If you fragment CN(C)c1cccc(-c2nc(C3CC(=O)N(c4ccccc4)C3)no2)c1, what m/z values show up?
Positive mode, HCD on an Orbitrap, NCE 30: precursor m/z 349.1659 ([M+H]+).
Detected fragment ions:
n | MZ | Abundance (%)
--- | --- | ---
1 | 106.0651 | 45
2 | 120.0808 | 17
3 | 138.0914 | 4
4 | 148.0757 | 100
5 | 160.0757 | 18
6 | 216.1133 | 36
7 | 226.0976 | 3
8 | 229.0847 | 3
9 | 244.1080 | 20
10 | 289.1449 | 22
11 | 307.1555 | 8
12 | 349.1661 | 4
